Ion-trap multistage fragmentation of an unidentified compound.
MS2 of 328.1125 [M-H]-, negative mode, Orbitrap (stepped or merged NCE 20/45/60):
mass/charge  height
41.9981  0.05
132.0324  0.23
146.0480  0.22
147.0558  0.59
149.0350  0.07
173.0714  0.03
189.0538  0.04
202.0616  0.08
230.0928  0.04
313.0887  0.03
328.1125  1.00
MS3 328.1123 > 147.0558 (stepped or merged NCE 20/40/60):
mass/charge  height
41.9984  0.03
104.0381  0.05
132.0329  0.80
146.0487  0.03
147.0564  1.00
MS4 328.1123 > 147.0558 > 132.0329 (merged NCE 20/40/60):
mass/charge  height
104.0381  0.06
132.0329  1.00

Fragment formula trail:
C17H18N3O2S- -(C9H11NOS)-> C8H7N2O- -(CH3)-> C7H4N2O-
formula: C17H19N3O2S
smiles: CC(CNC(=O)c1ccc2[nH]c(=O)n(C)c2c1)Cc1cccs1
